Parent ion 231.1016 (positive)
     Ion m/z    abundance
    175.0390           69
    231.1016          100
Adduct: [M+H]+
Candidate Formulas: C14H14O3 (+0.1 ppm), C6H16ClFN4O2 (-1.1 ppm), C9H17F3OS (-3.9 ppm); 9 CHNOPSFCl formulas within 5 ppm
Formula: C14H14O3
Rdbe: 8
Name: Dihydroseselin
Smiles: O=c1ccc2ccc3c(c2o1)CCC(C)(C)O3
Instrument: Orbitrap ID-X
Collision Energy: NCE 20
